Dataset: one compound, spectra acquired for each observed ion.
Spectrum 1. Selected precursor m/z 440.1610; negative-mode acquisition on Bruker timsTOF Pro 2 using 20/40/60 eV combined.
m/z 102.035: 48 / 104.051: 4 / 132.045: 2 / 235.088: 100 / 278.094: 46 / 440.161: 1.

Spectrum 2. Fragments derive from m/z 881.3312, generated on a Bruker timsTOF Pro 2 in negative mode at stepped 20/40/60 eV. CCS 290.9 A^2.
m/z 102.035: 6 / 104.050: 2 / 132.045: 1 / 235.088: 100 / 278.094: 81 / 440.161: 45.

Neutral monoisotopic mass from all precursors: 441.1683 from 440.1610 as [M-H]-, 441.1692 from 881.3312 as [2M-H]-.
FORMULA: C26H23N3O4
FRAGMENTS: from the [2M-H]- precursor, 440.161 C26H22N3O4-, 278.094 C16H12N3O2-, 235.088 C15H11N2O-
NAME: 3-[(3-benzyl-4-oxo-3,4-dihydrophthalazin-1-yl)formamido]-2-(4-methylphenyl)propanoic acid
SMILES: C(=O)(NCC(C(=O)O)c1ccc(C)cc1)c1nn(Cc2ccccc2)c(=O)c2ccccc12
